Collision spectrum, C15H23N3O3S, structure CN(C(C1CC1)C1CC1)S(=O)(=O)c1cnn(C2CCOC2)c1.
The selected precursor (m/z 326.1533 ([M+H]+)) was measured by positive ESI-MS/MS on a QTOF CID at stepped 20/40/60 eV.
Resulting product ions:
84.081 3 C5H10N+
95.086 5 C7H11+
130.992 13 C3H3N2O2S+
162.035 2
174.034 3
201.034 62
232.076 22 C8H14N3O3S+
244.076 20 C9H14N3O3S+
326.154 100 C15H24N3O3S+
Ion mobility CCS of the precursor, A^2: 178.5
